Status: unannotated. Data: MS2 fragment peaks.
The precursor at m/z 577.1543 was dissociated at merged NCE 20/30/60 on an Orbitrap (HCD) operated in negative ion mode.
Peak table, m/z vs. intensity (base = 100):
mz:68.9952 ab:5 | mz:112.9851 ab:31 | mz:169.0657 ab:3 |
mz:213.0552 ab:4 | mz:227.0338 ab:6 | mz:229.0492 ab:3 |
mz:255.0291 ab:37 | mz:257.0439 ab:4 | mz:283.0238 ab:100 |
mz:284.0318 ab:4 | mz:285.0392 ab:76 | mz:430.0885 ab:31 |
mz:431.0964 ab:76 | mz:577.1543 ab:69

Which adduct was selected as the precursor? [M-H]-. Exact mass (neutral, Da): 578.1636. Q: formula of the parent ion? C27H29O14-. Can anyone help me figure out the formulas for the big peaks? 431.0964 C21H19O10-; 285.0392 C15H9O6-; 283.0238 C15H7O6-. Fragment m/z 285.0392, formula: C15H9O6-. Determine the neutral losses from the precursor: C6H10O4 (an anhydro-deoxyhexose) to 431.0964. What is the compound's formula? C27H30O14. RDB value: 13. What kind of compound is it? Flavonoids / Flavonoid glycosides. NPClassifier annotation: Shikimates and Phenylpropanoids; Flavonoids. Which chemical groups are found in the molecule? phenol; alcohol; glycoside; benzene ring. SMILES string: CC1OC(Oc2cc(O)c3c(=O)c(OC4OC(C)C(O)C(O)C4O)c(-c4ccc(O)cc4)oc3c2)C(O)C(O)C1O. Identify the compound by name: Kaempferitrin.
